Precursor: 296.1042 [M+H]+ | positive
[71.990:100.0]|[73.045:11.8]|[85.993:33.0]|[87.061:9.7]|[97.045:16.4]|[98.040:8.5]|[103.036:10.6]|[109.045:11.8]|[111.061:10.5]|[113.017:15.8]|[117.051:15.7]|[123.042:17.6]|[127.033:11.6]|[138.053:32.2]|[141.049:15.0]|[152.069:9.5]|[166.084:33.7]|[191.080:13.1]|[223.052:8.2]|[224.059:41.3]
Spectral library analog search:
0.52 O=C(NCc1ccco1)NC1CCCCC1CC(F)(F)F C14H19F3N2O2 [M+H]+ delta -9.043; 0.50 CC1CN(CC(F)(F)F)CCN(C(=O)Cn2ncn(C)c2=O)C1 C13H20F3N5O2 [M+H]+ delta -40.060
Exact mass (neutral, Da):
295.0966
So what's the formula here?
C11H16F3N3OS
Any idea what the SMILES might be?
COCc1nsc(N2CCCC(CC(F)(F)F)C2)n1
Identify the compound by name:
1-[3-(methoxymethyl)-1,2,4-thiadiazol-5-yl]-3-(2,2,2-trifluoroethyl)piperidine
Instrument:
Bruker timsTOF Pro 2
Which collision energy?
60 eV
Collision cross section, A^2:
158.4
